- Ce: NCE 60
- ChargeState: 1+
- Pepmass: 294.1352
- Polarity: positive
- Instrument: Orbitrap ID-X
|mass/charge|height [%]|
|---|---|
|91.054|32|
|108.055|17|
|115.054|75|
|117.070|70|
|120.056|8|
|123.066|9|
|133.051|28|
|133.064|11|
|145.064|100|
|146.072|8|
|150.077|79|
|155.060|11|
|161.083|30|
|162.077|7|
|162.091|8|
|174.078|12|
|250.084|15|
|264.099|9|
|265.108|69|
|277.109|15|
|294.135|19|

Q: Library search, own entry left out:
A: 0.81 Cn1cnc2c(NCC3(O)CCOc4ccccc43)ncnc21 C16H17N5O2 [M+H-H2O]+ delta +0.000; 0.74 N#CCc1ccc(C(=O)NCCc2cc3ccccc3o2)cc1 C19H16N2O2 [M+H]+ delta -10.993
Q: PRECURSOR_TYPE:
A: [M+H-H2O]+
Q: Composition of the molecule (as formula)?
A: C16H17N5O2
Q: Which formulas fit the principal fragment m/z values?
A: 277.109 C16H13N4O+; 265.108 C15H13N4O+; 150.077 C6H8N5+; 145.064 C10H9O+; 133.051 C6H5N4+; 117.070 C9H9+; 115.054 C9H7+; 91.054 C7H7+
Q: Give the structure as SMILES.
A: Cn1cnc2c(NCC(O)c3ccc4c(c3)CCO4)ncnc21
